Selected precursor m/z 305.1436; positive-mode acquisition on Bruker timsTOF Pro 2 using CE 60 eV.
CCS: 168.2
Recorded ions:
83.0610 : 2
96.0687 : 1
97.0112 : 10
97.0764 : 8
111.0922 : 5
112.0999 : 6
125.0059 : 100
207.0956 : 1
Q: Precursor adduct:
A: [M+H]+
Q: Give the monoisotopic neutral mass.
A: 304.1358
Q: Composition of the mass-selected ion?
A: C15H21N4OS+
Q: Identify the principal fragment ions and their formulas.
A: 125.0059 C6H5OS+; 112.0999 C6H12N2+; 111.0922 C6H11N2+; 97.0764 C5H9N2+; 97.0112 C5H5S+
Q: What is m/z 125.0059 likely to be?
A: C6H5OS+
Q: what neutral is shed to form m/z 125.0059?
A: C9H16N4
Q: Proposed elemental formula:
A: C15H20N4OS
Q: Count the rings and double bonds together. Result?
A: 8
Q: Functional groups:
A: amide, tertiary amine, piperazine, thiophene, imidazole
Q: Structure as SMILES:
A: c1(C(=O)N2CCN(CC)C(c3ncc[nH]3)C2)ccc(C)s1
